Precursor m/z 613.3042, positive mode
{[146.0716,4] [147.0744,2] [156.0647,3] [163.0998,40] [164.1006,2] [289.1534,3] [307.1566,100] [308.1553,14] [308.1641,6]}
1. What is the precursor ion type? [2M+H]+
2. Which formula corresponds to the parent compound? C18H18N4O
3. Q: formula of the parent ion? C36H37N8O2+
4. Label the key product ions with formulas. 307.1566 C18H19N4O+; 146.0716 C8H8N3+
5. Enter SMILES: O=C(NCCc1nnc2ccccn12)C1CC1c1ccccc1
6. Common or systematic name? 2-phenyl-N-(2-{[1,2,4]triazolo[4,3-a]pyridin-3-yl}ethyl)cyclopropane-1-carboxamide
7. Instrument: Bruker timsTOF Pro 2
8. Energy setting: 40 eV
9. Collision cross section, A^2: 236.8
